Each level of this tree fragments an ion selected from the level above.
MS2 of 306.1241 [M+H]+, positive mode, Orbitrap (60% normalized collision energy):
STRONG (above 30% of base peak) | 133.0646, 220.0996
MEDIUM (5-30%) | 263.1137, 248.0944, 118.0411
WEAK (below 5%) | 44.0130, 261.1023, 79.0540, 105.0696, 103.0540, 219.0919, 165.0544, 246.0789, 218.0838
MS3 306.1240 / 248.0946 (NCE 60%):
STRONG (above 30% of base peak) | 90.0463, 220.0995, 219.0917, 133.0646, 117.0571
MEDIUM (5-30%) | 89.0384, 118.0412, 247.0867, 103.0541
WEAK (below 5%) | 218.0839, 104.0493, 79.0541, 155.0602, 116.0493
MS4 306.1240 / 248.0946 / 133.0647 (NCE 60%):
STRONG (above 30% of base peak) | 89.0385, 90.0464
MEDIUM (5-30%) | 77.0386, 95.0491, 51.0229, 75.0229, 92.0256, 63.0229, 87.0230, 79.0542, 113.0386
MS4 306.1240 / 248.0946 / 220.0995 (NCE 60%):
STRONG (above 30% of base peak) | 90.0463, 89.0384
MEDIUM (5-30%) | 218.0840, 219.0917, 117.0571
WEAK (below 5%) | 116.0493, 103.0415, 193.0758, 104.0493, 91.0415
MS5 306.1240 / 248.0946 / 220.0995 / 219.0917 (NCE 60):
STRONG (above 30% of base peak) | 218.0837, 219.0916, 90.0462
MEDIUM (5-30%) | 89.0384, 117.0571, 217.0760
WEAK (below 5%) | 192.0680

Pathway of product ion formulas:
C18H16N3O2+, minus C2H4NO gives C16H12N2O+, minus CO gives C15H12N2+, minus H gives C15H11N2+
1. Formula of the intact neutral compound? C18H15N3O2
2. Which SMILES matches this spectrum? COc1ccc(-c2ccnc(-c3ccc(C(N)=O)cc3)n2)cc1
3. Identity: 4-[4-(4-methoxyphenyl)-2-pyrimidinyl]benzamide
